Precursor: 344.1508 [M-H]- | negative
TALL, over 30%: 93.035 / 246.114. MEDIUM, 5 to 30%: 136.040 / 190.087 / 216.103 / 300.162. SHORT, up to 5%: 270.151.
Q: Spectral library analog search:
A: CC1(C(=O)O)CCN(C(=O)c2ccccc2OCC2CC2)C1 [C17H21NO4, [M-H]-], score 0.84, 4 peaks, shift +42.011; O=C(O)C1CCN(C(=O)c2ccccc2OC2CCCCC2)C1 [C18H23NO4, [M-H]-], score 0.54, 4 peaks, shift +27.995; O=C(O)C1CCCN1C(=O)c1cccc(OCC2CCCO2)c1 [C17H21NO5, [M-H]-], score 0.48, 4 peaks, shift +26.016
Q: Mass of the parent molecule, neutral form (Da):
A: 345.1576
Q: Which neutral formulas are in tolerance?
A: C15H19F4N5 (+1.2 ppm), C19H23NO5 (+1.3 ppm), C14H27Cl2F2N3 (+8.9 ppm); 50 CHNOPSFCl formulas within 10 ppm
Q: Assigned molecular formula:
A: C19H23NO5
Q: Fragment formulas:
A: 246.114 C14H16NO3-, 216.103 C13H14NO2-, 190.087 C11H12NO2-, 136.040 C7H6NO2-, 93.035 C6H5O-
Q: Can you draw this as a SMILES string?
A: O=C(c1ccccc1OCC1CC1)N1CC2COCCC2(C(=O)O)C1
Q: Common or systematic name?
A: (3aS,7aS)-2-[2-(cyclopropylmethoxy)benzoyl]-octahydropyrano[3,4-c]pyrrole-7a-carboxylic acid
Q: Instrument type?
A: Bruker timsTOF Pro 2
Q: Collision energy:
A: 40 eV
Q: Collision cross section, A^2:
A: 183.2
